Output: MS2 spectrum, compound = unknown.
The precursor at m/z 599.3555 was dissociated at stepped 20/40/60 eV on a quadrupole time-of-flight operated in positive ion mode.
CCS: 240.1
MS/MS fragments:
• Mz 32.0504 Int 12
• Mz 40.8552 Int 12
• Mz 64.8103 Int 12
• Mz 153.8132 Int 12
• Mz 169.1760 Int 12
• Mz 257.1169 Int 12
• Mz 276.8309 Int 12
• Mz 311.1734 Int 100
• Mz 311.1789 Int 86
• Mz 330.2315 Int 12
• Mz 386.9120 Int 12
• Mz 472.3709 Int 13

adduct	[2M+Na]+
formula	C17H24N2O2
groups	methoxy; urea; benzene ring
name	1-[cyclopropyl(4-methoxyphenyl)methyl]-3-(1-methylcyclobutyl)urea
smiles	COc1ccc(C(NC(=O)NC2(C)CCC2)C2CC2)cc1
